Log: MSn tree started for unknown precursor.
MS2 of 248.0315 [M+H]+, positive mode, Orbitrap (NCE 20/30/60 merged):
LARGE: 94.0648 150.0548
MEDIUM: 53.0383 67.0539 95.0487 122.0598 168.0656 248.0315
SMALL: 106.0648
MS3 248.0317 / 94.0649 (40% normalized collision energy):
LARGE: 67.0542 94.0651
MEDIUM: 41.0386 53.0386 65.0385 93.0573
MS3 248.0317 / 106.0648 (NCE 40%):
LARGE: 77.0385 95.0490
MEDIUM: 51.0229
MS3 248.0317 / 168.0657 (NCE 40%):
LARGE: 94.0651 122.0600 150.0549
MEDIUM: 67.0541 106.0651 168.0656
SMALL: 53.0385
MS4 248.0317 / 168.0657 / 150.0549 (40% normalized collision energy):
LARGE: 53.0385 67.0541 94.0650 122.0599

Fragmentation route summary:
C8H11NO6P+, minus C2H3O6P gives C6H8N+
C8H11NO6P+, minus CH3O6P gives C7H8N+
C8H11NO6P+, minus HO3P gives C8H10NO3+, minus H2O gives C8H8NO2+
{"formula": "C8H10NO6P", "smiles": "Cc1ncc(COP(=O)(O)O)c(C=O)c1O", "name": "pyridoxal phosphate", "reported_from": "Homo sapiens, Escherichia coli"}
